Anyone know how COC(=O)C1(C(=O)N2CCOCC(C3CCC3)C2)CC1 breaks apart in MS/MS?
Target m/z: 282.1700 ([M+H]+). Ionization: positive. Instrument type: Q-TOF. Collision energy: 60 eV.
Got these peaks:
+++ (over 30%):
95.0138
++ (5 to 30%):
97.0297,77.0393,95.0865,93.0704,91.0552,127.0395,79.0554
